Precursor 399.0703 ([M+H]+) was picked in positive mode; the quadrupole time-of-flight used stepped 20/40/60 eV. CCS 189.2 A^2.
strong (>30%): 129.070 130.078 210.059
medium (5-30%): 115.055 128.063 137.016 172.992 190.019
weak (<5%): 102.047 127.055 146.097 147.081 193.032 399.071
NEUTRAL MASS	398.0623
PRECURSOR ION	C18H21Cl2N2O2S+
FRAGMENTS	210.059 C10H12NO2S+, 190.019 C8H10Cl2N+, 172.992 C8H7Cl2+, 137.016 C8H6Cl+, 130.078 C10H10+, 129.070 C10H9+, 128.063 C10H8+, 115.055 C9H7+
FORMULA	C18H20Cl2N2O2S
RDBE	9
GROUPS	secondary amine, sulfonamide, benzene ring, aryl chloride
SMILES	NS(=O)(=O)c1ccc2c(c1)C(NCCc1cc(Cl)cc(Cl)c1)CCC2
